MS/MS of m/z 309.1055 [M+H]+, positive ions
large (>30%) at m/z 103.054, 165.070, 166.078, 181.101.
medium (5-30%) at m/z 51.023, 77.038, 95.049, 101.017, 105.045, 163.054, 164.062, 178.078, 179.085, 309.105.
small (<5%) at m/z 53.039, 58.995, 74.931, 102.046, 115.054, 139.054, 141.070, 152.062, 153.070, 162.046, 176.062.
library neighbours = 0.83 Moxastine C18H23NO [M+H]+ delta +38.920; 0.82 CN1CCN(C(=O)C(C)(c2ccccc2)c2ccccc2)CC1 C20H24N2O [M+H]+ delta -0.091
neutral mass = 308.0983
candidate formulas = C18H16N2OS (-0.4 ppm), C12H15F3N2O4 (-0.5 ppm), C16H18FO3P (+1.5 ppm); 24 CHNOPSFCl formulas within 5 ppm
formula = C18H16N2OS
fragments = 181.101 C14H13+; 166.078 C13H10+; 165.070 C13H9+; 103.054 C8H7+; 77.038 C6H5+
diagnostic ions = 77.038 = phenyl
smiles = CC(C(=O)Nc1nccs1)(c1ccccc1)c1ccccc1
name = 2,2-diphenyl-N-(1,3-thiazol-2-yl)propanamide
instrument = Orbitrap ID-X, MSn scans merged into one pseudo-MS2
collision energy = stepped or merged NCE 20/30/40/60
